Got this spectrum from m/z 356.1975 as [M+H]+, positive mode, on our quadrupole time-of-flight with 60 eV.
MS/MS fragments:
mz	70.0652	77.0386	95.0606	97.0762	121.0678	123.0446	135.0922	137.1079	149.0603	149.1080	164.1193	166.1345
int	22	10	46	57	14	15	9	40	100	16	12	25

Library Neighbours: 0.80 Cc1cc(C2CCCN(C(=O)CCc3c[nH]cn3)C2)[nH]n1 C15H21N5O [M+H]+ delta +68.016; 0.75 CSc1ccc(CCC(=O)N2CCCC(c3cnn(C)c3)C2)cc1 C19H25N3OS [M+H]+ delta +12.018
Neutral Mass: 355.1896
Formula: C20H25N3O3
Fragments: 166.1345 C9H16N3+, 149.0603 C9H9O2+, 137.1079 C8H13N2+, 97.0762 C5H9N2+, 95.0606 C5H7N2+
Smiles: Cc1cc(C2CCCN(C(=O)CCc3ccc4c(c3)OCCO4)C2)[nH]n1
Name: 3-(2,3-dihydro-1,4-benzodioxin-6-yl)-1-[3-(3-methyl-1H-pyrazol-5-yl)piperidin-1-yl]propan-1-one
